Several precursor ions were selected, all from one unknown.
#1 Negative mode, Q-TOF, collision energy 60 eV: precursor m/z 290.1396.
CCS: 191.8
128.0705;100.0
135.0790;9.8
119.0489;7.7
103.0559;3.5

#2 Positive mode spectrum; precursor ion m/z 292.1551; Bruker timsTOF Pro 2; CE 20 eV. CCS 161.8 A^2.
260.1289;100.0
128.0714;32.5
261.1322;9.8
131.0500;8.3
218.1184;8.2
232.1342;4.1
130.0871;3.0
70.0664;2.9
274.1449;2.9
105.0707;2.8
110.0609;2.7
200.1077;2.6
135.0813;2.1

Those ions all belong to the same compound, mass 291.1469 from 290.1396 as [M-H]-; 291.1478 from 292.1551 as [M+H]+.
Chemical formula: C16H21NO4
Note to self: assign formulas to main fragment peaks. from the [M+H]+ precursor, 260.1289 C15H18NO3+, 232.1342 C14H18NO2+, 218.1184 C13H16NO2+, 131.0500 C9H7O+, 128.0714 C6H10NO2+
SMILES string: COCc1cccc(CC(=O)N2CCCC2CC(=O)O)c1
